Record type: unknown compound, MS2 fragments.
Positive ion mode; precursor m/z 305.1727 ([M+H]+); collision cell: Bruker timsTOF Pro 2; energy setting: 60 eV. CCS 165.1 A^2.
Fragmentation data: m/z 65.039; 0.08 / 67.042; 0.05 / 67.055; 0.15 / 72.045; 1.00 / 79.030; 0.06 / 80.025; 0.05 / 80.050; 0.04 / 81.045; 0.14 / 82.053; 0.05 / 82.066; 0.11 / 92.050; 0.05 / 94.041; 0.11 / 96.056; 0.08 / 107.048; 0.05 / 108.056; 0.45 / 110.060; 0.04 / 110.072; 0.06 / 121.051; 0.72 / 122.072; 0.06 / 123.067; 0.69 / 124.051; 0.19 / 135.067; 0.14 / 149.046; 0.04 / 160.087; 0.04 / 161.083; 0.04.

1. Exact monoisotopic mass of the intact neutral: 304.1648
2. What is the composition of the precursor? C14H21N6O2+
3. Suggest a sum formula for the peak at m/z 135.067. C6H7N4+
4. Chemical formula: C14H20N6O2
5. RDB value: 8
6. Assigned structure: CN(C)C(=O)N1CCC(c2nc(-c3nccn3C)no2)CC1
